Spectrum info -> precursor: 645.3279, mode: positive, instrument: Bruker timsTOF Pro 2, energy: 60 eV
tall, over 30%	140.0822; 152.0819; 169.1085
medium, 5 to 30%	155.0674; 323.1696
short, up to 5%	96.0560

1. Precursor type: [2M+H]+
2. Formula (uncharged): C16H20F2N4O
3. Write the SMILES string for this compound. CC(C)(NCc1nnc2n1CCOCC2)c1ccc(F)c(F)c1
